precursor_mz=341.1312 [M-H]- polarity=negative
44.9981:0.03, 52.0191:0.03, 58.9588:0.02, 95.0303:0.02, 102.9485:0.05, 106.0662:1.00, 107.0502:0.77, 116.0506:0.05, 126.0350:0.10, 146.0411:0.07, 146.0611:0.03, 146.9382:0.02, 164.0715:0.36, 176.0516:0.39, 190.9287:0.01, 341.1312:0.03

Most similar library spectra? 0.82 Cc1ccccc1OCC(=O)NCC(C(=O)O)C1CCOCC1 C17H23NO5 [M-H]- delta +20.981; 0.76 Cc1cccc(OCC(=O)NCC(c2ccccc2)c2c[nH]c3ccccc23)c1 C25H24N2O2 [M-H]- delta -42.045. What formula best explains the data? C19H19FN2O3. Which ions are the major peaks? 176.0516 C10H7FNO-; 107.0502 C7H7O-; 106.0662 C7H8N-. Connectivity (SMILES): Cc1ccccc1OCC(=O)NC1CC(=O)N(c2ccc(F)cc2)C1. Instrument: Orbitrap ID-X, MSn scans merged into one pseudo-MS2. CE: stepped or merged NCE 20/30/40/60.
